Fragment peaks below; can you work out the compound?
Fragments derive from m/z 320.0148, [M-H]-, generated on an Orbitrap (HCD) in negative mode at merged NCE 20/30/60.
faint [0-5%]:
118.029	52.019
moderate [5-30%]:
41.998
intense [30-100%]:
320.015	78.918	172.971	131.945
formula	C12H12BrN5O
smiles	Cc1nn(C)c(C(=O)NN=Cc2cccnc2)c1Br
